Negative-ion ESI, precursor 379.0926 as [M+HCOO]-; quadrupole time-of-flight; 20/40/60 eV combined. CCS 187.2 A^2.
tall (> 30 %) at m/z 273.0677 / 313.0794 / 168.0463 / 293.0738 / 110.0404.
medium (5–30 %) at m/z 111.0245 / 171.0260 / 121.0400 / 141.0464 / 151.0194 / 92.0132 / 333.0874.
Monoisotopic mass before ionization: 334.0941. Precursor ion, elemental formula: C15H15F4N2O5-. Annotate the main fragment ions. 313.0794 C14H12F3N2O3-, 293.0738 C14H11F2N2O3-, 273.0677 C14H10FN2O3-, 168.0463 C8H7FNO2-, 121.0400 C6H5N2O-. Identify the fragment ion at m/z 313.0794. C14H12F3N2O3-. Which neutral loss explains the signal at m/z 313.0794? CH3FO2. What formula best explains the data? C14H14F4N2O3. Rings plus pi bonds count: 7. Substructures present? amide, benzene ring, pyrrolidine, trifluoromethyl, aryl fluoride. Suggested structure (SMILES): NC(=O)C1CN(C(=O)COc2ccc(F)cc2)CC1C(F)(F)F.
